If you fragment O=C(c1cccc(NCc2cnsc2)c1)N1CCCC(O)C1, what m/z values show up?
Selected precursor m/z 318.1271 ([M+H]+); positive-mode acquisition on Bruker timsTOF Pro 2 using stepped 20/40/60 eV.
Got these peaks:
strong (>30%): 98.006 [C4H4NS+] 217.044 [C11H9N2OS+] 318.128 [C16H20N3O2S+]
medium (5-30%): 84.082 [C5H10N+] 189.049 [C10H9N2S+]
weak (<5%): 70.996 162.038 172.022 [C10H6NS+]
CCS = 170.9
